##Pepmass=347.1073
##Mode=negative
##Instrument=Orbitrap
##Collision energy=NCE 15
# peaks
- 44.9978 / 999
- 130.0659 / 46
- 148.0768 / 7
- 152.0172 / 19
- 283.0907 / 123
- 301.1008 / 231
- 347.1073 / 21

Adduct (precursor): [M+HCOO]-
Composition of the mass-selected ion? C17H19N2O4S-
m/z 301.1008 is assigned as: C16H17N2O2S-
Elemental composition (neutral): C16H18N2O2S
Inferred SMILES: Cc1ccc(CNC(=O)NC2c3ccccc3CC2O)s1
What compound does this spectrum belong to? 1-[(1R,2S)-2-hydroxy-2,3-dihydro-1H-inden-1-yl]-3-[(5-methylthiophen-2-yl)methyl]urea
